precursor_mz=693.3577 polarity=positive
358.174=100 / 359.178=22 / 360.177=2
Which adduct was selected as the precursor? [2M+Na]+
MolecularFormula: C17H25N3O4
Which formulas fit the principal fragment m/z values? 358.174 C17H25N3NaO4+
Which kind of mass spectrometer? Bruker timsTOF Pro 2
Collision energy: 20 eV
Collision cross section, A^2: 243.7
